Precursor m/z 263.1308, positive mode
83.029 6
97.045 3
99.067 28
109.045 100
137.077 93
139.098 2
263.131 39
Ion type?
[M+H]+
Formulas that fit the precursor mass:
C12H22O4S (-1.4 ppm), C13H15FN4O (+2.0 ppm), C13H23FS2 (+3.8 ppm), C8H18N6O2S (+8.9 ppm); 15 CHNOPSFCl formulas within 10 ppm
Which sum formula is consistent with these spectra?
C13H15FN4O
Which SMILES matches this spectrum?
Cn1cnnc1NC(=O)C(C)(C)c1ccc(F)cc1
Name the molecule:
2-(4-fluorophenyl)-2-methyl-N-(4-methyl-4H-1,2,4-triazol-3-yl)propanamide
Instrument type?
Bruker timsTOF Pro 2
Energy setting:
20/40/60 eV combined
CCS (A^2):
157.4
